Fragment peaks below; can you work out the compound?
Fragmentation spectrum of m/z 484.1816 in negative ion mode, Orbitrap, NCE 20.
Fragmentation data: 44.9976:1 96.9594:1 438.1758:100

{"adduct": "[M+HCOO]-", "fragments": "438.1758 C20H23F3N5O3-", "neutral_losses": "CH2O2 (formic acid from the adduct) to 438.1758", "formula": "C20H24F3N5O3", "rdbe": "10", "groups": "amide, tertiary amine, benzene ring, piperidine, trifluoromethyl", "smiles": "C1CC1n1c(C2CCN(CC(=O)Nc3ccc(OC(F)(F)F)cc3)CC2)nn(C)c1=O"}
